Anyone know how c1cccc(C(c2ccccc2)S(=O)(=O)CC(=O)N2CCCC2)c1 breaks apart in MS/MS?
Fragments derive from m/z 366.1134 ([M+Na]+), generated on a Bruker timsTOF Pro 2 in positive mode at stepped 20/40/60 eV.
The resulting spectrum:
| m/z | rel. int. | ion |
|---|---|---|
| 366.1140 | 60 | C19H21NNaO3S+ |
| 302.1513 | 104 |  |
| 167.0860 | 999 | C13H11+ |
| 165.0707 | 227 |  |
| 152.0623 | 226 |  |
CCS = 190.2
